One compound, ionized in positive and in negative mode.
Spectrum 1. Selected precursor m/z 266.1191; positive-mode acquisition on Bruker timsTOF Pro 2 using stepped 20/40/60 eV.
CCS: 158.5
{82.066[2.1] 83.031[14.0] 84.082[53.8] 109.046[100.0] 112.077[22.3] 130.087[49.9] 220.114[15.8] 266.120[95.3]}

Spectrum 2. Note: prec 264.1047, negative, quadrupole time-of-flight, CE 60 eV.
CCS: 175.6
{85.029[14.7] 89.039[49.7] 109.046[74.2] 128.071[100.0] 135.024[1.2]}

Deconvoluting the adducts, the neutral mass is 265.1118 from 266.1191 as [M+H]+; 265.1120 from 264.1047 as [M-H]-.
{"formula": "C14H16FNO3", "fragments": "from the [M-H]- precursor, 128.071 C6H10NO2-, 109.046 C7H6F-, 89.039 C7H5-, 85.029 C4H5O2-", "smiles": "CC1(C(=O)O)CCN(C(=O)Cc2cccc(F)c2)C1"}
